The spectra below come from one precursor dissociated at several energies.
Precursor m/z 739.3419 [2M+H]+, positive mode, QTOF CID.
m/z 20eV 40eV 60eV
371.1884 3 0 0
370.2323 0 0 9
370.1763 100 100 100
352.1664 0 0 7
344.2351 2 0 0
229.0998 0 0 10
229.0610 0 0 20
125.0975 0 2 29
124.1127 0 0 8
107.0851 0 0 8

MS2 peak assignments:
370.1763 C20H24N3O4+; 229.0610 C12H9N2O3+; 125.0975 C8H13O+
Best-fit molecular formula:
C20H23N3O4
Can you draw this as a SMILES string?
c1(-n2ncc(C(=O)O)c2C)ccc(C(=O)NC2C3CCOC3C2(C)C)cc1
